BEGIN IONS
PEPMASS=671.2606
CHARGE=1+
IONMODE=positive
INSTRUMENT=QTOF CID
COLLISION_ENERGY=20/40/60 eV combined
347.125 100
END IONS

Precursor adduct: [2M+Na]+
Predicted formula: C15H21ClN4O2
